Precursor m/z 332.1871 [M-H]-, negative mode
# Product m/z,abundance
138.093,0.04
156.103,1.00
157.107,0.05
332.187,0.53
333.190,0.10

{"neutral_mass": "333.1940", "formula": "C19H27NO4", "fragments": "156.103 C8H14NO2-; 138.093 C8H12NO-", "groups": "carboxylic acid, amide, methoxy, benzene ring, piperidine", "name": "3-{1-[3-(2-methoxyphenyl)butanoyl]piperidin-2-yl}propanoic acid", "smiles": "COc1ccccc1C(C)CC(=O)N1CCCCC1CCC(=O)O", "instrument": "Bruker timsTOF Pro 2", "collision_energy": "20 eV", "ccs": "182.0"}
